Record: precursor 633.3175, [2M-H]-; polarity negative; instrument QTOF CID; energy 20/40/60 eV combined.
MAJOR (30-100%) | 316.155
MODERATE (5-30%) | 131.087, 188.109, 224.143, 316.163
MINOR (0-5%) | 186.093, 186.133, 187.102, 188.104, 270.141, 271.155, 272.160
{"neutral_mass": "317.1627", "formula": "C18H23NO4", "precursor_ion": "C36H45N2O8-", "fragments": "316.155 C18H22NO4-; 224.143 C16H18N-; 131.087 C10H11-", "smiles": "O=C(O)CN(C(=O)c1ccc2c(c1)CCCC2)C1CCOCC1"}
